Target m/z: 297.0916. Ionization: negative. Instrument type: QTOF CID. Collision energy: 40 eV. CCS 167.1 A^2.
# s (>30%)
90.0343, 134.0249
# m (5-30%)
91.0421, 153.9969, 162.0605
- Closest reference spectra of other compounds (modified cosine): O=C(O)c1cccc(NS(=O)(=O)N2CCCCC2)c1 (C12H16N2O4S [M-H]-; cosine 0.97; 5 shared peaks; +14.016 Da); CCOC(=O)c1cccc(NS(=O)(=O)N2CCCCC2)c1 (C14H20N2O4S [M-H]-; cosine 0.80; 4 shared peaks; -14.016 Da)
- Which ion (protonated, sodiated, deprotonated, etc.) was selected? [M-H]-
- Which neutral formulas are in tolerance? C13H18N2O4S (+0.5 ppm), C11H20F2N2OS2 (+1.2 ppm), C10H17ClF2N4O2 (-6.5 ppm); 45 CHNOPSFCl formulas within 10 ppm
- State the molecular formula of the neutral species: C13H18N2O4S
- State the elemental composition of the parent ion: C13H17N2O4S-
- Resolved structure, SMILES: c1c(NS(=O)(=O)N2CCCC(C)C2)cccc1C(=O)O
